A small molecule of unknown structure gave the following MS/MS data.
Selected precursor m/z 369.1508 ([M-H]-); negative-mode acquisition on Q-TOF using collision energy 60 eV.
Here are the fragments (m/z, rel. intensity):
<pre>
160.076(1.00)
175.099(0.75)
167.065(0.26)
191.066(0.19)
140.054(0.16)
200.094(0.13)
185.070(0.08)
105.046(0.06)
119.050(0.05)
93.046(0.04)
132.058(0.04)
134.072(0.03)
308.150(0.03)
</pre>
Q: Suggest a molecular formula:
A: C18H22N6OS
Q: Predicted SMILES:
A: Cc1nn(C)c(C)c1-c1cc(C(=O)Nc2nc3c(s2)CCCCC3)[nH]n1
Q: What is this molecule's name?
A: N-{4H,5H,6H,7H,8H-cyclohepta[d][1,3]thiazol-2-yl}-1',3',5'-trimethyl-1H,1'H-[3,4'-bipyrazole]-5-carboxamide
